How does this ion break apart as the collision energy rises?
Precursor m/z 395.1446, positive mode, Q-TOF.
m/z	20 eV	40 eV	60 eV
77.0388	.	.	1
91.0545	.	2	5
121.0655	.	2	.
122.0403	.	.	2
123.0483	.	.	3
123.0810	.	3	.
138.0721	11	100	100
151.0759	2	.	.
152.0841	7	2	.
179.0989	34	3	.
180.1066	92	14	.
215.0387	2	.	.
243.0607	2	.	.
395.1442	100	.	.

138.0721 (C8H9FN+) becomes the base peak at high energy, while 395.1442 (C19H24FN2O4S+) holds that role at low energy.
ADDUCT	[M+H]+
FRAGMENTS	179.0989 C10H12FN2+; 138.0721 C8H9FN+
FORMULA	C19H23FN2O4S
SMILES	COc1cc(S(=O)(=O)N2CCN(c3ccc(F)cc3)CC2)c(OC)cc1C
